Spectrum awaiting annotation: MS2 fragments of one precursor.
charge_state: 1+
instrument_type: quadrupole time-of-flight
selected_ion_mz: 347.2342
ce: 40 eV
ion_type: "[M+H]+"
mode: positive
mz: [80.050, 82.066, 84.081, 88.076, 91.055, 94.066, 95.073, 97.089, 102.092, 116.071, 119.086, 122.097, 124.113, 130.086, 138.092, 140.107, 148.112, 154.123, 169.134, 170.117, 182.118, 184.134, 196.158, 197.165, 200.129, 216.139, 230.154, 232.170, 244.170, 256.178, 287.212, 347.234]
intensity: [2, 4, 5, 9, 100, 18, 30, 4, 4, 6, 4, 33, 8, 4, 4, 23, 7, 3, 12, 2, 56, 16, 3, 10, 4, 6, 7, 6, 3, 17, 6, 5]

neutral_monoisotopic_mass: 346.2256
What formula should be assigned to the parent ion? C20H31N2O3+
Can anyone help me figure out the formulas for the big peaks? 256.178 C13H24N2O3+; 184.134 C10H18NO2+; 182.118 C10H16NO2+; 140.107 C8H14NO+; 122.097 C8H12N+; 95.073 C6H9N+; 94.066 C6H8N+; 91.055 C7H7+
Write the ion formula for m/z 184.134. C10H18NO2+
Anyone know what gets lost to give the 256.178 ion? C7H7
Which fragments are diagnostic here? 91.055 = benzyl/tropylium
Best-fit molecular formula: C20H30N2O3
How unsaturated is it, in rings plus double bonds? 7
Q: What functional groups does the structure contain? ester; methoxy; tertiary amine; benzene ring; piperidine; morpholine
In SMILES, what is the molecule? COC(=O)C(C)N1CCC2(CC1)CN(Cc1ccccc1)CC(C)O2
Compound: methyl 2-{4-benzyl-2-methyl-1-oxa-4,9-diazaspiro[5.5]undecan-9-yl}propanoate
